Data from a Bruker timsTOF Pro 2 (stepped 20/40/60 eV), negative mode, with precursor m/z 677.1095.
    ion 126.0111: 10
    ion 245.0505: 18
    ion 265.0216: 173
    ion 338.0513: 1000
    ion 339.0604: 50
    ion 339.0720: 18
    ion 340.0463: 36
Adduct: [2M-H]-
Formula: C15H14FNO5S
Groups: carboxylic acid; aniline nitrogen; sulfonamide; benzene ring; aryl fluoride
Name: 3-(3-ethoxy-4-fluorobenzenesulfonamido)benzoic acid
Smiles: CCOc1cc(S(=O)(=O)Nc2cccc(C(=O)O)c2)ccc1F
